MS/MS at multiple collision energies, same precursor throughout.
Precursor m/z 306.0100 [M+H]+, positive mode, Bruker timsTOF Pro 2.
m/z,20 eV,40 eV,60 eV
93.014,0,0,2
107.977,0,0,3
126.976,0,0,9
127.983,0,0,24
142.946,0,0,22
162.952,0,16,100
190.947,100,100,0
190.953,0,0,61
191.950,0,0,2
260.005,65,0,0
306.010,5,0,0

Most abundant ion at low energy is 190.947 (C7H2Cl2FO+); at high energy it is 162.952 (C6H2Cl2F+).
{"fragments": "260.005 C11H9Cl2FNO+, 190.947 C7H2Cl2FO+, 162.952 C6H2Cl2F+, 127.983 C6H2ClF+", "formula": "C12H10Cl2FNO3", "smiles": "O=C(O)C1CCCN1C(=O)c1cc(F)c(Cl)cc1Cl"}
